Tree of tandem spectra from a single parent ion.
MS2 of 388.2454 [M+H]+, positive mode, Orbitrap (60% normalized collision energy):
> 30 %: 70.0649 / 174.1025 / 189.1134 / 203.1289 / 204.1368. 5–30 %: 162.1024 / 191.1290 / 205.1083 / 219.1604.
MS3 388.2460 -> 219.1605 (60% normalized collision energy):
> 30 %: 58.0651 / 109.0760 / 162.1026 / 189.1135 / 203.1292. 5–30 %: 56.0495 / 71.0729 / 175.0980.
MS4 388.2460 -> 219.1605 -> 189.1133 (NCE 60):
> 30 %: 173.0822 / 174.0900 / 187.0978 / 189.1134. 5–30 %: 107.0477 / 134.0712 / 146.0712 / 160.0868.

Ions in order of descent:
C19H30N7O2+ -(C7H11N3O2)-> C12H19N4+ -(C2H6)-> C10H13N4+
{"formula": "C19H29N7O2", "smiles": "CCc1noc(CN(C)C(=O)c2nc(C)c(C)c(N3CCC(N(C)C)C3)n2)n1"}
